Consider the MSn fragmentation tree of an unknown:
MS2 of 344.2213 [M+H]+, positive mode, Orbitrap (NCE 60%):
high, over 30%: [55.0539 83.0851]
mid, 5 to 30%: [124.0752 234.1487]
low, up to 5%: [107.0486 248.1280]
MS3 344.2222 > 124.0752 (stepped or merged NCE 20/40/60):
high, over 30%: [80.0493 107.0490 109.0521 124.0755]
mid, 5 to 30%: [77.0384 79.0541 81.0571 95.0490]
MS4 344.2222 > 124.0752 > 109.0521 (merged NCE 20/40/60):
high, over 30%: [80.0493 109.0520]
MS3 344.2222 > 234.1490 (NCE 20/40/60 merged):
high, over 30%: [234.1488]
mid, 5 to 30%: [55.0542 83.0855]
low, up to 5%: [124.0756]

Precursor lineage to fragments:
C21H30NO3+ -(C14H20O2)-> C7H10NO+ -(CH3)-> C6H7NO+
C21H30NO3+ -(C7H10O)-> C14H20NO2+
{"formula": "C21H29NO3", "smiles": "Cc1cc(OC(=O)C2CCCCC2)ccc1NC(=O)C1CCCCC1"}
